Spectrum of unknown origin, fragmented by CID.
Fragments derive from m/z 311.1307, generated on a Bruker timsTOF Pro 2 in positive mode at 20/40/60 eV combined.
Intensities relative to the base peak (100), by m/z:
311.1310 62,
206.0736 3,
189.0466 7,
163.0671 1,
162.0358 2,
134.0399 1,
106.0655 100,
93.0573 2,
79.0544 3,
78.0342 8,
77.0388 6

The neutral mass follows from [M+H]+ as 311.1307 - 1.0073 = 310.1234 Da.
Elemental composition C17H15FN4O (+1.4 ppm, RDBE 12), picked from 40 formulas within 10 ppm.
Observed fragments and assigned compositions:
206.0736 C10H9FN3O+, loss of C7H7N
189.0466 C10H6FN2O+, loss of C7H10N2
106.0655 C7H8N+, loss of C10H8FN3O
78.0342 C5H4N+, loss of C12H12FN3O
77.0388 C6H5+, loss of C11H11FN4O; phenyl
Give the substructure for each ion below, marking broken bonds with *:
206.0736 *NC(=O)c1c[nH]nc1-c1ccccc1F
189.0466 *C(=O)c1c[nH]nc1-c1ccccc1F
106.0655 *CCc1cccnc1
78.0342 *c1cccnc1
This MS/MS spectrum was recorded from O=C(NCCc1cccnc1)c1c[nH]nc1-c1ccccc1F, which has the formula C17H15FN4O.
